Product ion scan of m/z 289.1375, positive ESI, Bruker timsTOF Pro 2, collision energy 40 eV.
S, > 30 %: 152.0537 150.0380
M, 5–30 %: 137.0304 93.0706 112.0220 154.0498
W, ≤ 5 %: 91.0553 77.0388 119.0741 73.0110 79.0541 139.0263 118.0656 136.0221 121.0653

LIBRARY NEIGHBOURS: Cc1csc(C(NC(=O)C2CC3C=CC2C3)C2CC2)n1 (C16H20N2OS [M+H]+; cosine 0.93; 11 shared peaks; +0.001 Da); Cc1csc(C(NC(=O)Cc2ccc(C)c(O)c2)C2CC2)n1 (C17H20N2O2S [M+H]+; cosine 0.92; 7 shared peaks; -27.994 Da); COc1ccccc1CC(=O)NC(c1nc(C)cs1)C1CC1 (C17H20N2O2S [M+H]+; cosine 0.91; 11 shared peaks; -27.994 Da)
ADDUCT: [M+H]+
FORMULA: C16H20N2OS
PRECURSOR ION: C16H21N2OS+
FRAGMENTS: 152.0537 C8H10NS+; 150.0380 C8H8NS+; 137.0304 C7H7NS+
GROUPS: amide; thiazole
SMILES: Cc1cnc(C(NC(=O)C2CC3C=CC2C3)C2CC2)s1
